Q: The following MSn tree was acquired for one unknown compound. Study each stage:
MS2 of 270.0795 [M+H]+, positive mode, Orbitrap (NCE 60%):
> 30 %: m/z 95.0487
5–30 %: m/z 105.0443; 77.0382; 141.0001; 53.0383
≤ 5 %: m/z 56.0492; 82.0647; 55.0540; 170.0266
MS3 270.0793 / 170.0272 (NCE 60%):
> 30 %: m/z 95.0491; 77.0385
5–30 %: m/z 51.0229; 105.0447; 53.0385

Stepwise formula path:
C12H16NO4S+, minus C5H8O2 gives C7H8NO2S+
formula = C12H15NO4S
smiles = O=C(O)C1CCCN(S(=O)(=O)c2ccccc2)C1
name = 1-(phenylsulfonyl)piperidine-3-carboxylic acid
